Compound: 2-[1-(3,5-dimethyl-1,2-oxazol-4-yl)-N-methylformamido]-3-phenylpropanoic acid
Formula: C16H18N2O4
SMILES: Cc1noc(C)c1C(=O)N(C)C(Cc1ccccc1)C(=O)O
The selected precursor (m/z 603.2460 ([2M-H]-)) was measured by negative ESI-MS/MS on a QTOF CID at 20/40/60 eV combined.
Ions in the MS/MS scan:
95.0500;2 96.0459;2 153.0650;23 301.1198;100
